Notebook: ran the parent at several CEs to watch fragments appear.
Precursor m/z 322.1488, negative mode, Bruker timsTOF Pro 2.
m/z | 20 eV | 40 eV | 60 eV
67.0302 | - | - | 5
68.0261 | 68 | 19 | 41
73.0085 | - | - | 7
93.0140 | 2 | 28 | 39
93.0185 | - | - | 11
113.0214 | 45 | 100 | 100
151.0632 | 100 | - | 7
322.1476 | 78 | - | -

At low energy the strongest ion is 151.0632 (C6H7N4O-), but at high energy 113.0214 (C6H3F2-) outgrows it.
Adduct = [M-H]-
Formula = C15H19F2N5O
Smiles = CC(c1ccc(F)c(F)c1)N(C)C(=O)NCCCn1cncn1
